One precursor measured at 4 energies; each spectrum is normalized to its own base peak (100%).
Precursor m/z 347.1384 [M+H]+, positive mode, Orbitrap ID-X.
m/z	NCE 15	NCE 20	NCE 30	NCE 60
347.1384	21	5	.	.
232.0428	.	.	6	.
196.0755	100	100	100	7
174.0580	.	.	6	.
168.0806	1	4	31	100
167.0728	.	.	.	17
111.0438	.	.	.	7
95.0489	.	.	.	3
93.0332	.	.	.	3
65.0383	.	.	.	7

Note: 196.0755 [C13H10NO+] is the top peak at low CE, replaced by 168.0806 [C12H10N+] once the energy is high.
Formula: C21H18N2O3
Smiles: CC(=O)Nc1cccc(OC(=O)N(c2ccccc2)c2ccccc2)c1
